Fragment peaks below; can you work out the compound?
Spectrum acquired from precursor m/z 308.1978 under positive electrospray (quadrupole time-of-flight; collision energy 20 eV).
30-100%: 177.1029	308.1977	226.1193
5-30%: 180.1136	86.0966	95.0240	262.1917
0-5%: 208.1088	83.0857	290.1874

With [M+H]+ as the ion type, we get M = 308.1978 - 1.0073 = 307.1905.
Candidates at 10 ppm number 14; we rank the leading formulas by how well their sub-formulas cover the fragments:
C14H30NO4P -2.3 ppm, 100%
C16H25N3O3 +3.0 ppm, 100%
C14H22FN7 -5.0 ppm, 97%
C15H30ClNO3 -2.9 ppm, 96%
Parsimony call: C16H25N3O3 (+3.0 ppm, RDBE 6) beats C14H30NO4P, which covers the fragments equally but needs more heteroatom kinds.
Reading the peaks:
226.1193 C10H16N3O3+, loss of C6H10
180.1136 C9H14N3O+, loss of C7H12O2
177.1029 C10H13N2O+, loss of C6H13NO2
95.0240 C4H3N2O+, loss of C12H23NO2
86.0966 C5H12N+, loss of C11H14N2O3
Annotated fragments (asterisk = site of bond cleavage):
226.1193 *n1cc(C(=O)NC(C(=O)O)C(C)(C)C)cn1
180.1136 *C(NC(=O)c1cnn(*)c1)C(C)(C)C
177.1029 *C(=O)c1cnn(C2CCCCC2)c1
95.0240 *C(=O)c1cnn(*)c1
This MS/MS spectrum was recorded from CC(C)(C)C(NC(=O)c1cnn(C2CCCCC2)c1)C(=O)O, which has the formula C16H25N3O3.
